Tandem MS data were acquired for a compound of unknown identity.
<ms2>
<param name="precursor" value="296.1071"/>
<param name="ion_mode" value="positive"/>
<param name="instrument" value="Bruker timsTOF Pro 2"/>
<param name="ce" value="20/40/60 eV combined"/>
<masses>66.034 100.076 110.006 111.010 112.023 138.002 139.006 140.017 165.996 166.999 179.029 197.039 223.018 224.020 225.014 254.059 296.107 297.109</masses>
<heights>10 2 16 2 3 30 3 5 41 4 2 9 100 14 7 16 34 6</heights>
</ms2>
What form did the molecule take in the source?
[M+H]+
What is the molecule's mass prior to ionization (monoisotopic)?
295.0991
Can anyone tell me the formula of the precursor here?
C13H18N3O3S+
What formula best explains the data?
C13H17N3O3S
Anyone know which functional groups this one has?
amide, thiophene, pyrimidine
Deduced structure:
CC(C)N(C)C(=O)c1cc2c(=O)n(C)c(=O)n(C)c2s1
